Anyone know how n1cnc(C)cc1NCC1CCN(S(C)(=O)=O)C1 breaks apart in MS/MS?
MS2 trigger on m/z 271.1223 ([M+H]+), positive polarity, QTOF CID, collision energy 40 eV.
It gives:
82.0656 (3, C5H8N+), 84.0812 (6, C5H10N+), 94.0531 (47, C5H6N2+), 110.0717 (21, C5H8N3+), 122.0716 (12, C6H8N3+), 123.0796 (100), 133.0765 (2, C8H9N2+), 134.0724 (5, C7H8N3+), 136.0872 (3, C7H10N3+), 148.0874 (9, C8H10N3+), 149.0941 (6), 150.1030 (54, C8H12N3+), 162.1025 (2, C9H12N3+), 191.1297 (5, C10H15N4+), 271.1225 (11, C11H19N4O2S+)
